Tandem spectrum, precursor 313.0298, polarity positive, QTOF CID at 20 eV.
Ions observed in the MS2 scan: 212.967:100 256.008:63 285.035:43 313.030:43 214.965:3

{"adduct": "[M+H]+", "neutral_losses": "CO (carbon monoxide) to 285.035", "formula": "C11H13BrN4O2", "smiles": "O=C(c1[nH]nc(C2CC2)c1Br)N1CCNC(=O)C1"}
